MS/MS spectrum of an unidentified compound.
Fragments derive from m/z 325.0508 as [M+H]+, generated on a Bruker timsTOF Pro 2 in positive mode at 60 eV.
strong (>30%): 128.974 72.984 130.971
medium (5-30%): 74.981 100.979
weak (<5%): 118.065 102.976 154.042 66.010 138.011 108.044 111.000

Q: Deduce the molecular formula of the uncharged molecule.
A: C15H14Cl2N2O2
Q: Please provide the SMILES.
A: O=C(c1ccc(Cl)o1)N1CCN(c2cccc(Cl)c2)CC1
